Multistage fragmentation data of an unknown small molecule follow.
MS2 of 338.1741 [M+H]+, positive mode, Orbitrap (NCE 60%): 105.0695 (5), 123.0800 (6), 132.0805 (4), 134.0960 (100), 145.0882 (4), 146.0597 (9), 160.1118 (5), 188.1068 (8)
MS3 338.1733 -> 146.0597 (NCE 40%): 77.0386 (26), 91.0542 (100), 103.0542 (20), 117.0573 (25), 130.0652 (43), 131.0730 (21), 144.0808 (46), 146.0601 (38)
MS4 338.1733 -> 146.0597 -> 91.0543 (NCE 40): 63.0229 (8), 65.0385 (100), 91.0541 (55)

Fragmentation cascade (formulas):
C21H24NO3+ -(C12H16O2)-> C9H8NO+ -(C2HNO)-> C7H7+
1. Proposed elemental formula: C21H23NO3
2. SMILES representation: Cc1ccc(OC(=O)C2CC(=O)N(c3ccc(C)c(C)c3)C2)cc1C
3. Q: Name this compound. 3,4-dimethylphenyl 1-(3,4-dimethylphenyl)-5-oxo-3-pyrrolidinecarboxylate
